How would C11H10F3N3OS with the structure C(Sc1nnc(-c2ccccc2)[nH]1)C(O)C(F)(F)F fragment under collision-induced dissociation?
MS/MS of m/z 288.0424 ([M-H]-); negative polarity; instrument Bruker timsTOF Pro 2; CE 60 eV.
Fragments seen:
{"peaks": {"144.0561": [100, "C8H6N3-"],"176.0283": [44, "C8H6N3S-"],"147.0142": 15,"117.0447": 6,"148.0216": 4,"124.9674": [3, "C3F3S-"],"175.0185": 3,"102.0337": 3,"68.9957": [2, "CF3-"],"116.0507": 2}}
CCS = 157.1
